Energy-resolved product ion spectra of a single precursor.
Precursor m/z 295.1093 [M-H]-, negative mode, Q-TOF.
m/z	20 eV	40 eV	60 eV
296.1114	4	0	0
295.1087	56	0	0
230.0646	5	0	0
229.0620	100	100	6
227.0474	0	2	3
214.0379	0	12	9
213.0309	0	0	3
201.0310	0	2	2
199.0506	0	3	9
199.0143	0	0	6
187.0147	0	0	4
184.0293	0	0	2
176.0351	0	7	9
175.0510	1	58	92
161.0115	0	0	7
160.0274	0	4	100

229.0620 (C12H9N2O3-) dominates at low energy and 160.0274 (C8H4N2O2-) at high energy.
FRAGMENTS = 229.0620 C12H9N2O3-; 214.0379 C11H6N2O3-; 175.0510 C9H7N2O2-; 160.0274 C8H4N2O2-
FORMULA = C17H16N2O3
NAME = N-(2-methyl-1,3-dioxo-2,3-dihydro-1H-isoindol-5-yl)bicyclo[2.2.1]hept-5-ene-2-carboxamide
SMILES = CN1C(=O)c2ccc(NC(=O)C3CC4C=CC3C4)cc2C1=O
